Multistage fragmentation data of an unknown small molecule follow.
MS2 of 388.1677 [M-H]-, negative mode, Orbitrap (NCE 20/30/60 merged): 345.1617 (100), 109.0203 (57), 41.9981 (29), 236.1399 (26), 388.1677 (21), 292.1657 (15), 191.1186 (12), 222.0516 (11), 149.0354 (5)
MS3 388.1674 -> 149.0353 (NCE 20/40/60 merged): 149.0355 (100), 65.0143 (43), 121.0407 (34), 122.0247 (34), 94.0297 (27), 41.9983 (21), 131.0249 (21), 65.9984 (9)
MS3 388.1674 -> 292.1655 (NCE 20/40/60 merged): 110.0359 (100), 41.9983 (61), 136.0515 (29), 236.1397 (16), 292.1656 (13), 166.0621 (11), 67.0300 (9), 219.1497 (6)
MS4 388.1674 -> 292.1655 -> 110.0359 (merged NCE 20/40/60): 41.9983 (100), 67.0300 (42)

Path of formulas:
C17H24F2N3O5- -(C10H19F2NO3)-> C7H5N2O2-
C17H24F2N3O5- -(C2H2F2O2)-> C15H22N3O3- -(C11H18O2)-> C4H4N3O-
FORMULA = C17H25F2N3O5
SMILES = CCCC(CCC)C(=O)Nc1ccn(C2OC(CO)C(O)C2(F)F)c(=O)n1
